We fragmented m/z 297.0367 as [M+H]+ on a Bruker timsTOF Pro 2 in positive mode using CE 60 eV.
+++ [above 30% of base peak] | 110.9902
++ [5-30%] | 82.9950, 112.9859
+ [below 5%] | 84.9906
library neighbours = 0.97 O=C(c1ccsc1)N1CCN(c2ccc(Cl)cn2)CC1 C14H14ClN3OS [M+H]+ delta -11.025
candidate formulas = C12H12N2O3S2 (+1.7 ppm), C15H8F4S (+3.8 ppm), C15H3F3N4 (-5.3 ppm), C12H12F4S2 (-7.5 ppm), C8H9F5O6 (-8.5 ppm); 74 CHNOPSFCl formulas within 10 ppm
formula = C12H12N2O3S2
smiles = CCOC(=O)c1csc(CNC(=O)c2ccsc2)n1
